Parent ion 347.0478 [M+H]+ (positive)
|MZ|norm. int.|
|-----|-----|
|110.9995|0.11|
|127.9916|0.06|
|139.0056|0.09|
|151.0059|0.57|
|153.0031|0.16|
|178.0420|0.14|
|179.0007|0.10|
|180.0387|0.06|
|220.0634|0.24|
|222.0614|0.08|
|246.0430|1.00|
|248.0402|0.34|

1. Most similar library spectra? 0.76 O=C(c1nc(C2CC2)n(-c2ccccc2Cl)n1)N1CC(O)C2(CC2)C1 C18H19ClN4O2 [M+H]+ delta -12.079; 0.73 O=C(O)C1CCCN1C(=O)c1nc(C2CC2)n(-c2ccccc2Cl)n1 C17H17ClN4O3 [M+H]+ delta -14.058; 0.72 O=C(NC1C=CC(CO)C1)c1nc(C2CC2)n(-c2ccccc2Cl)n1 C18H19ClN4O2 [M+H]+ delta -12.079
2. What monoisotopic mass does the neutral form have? 346.0404
3. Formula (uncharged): C14H11ClN6OS
4. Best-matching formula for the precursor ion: C14H12ClN6OS+
5. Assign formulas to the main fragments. 246.0430 C12H9ClN3O+; 220.0634 C11H11ClN3+; 110.9995 C6H4Cl+
6. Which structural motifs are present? amide; benzene ring; aryl chloride
7. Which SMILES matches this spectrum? O=C(Nc1nncs1)c1nc(C2CC2)n(-c2ccccc2Cl)n1
8. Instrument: Bruker timsTOF Pro 2
9. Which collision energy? 40 eV
10. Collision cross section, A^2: 179.0
